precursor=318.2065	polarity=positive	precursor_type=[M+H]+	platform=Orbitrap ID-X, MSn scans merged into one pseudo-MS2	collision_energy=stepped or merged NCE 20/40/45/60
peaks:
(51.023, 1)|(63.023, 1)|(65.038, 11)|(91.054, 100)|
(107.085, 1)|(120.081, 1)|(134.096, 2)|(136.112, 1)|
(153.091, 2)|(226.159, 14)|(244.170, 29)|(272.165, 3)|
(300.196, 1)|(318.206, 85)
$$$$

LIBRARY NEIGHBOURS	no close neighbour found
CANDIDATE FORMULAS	C19H27NO3 (+0.4 ppm), C17H29F2NS (+1.1 ppm), C14H27F4NO2 (+4.5 ppm); 8 CHNOPSFCl formulas within 5 ppm
FORMULA	C19H27NO3
FRAGMENTS	244.170 C16H22NO+, 226.159 C16H20N+, 91.054 C7H7+
SMILES	CCOC(=O)C12CCC(O)CC1CCN(Cc1ccccc1)C2
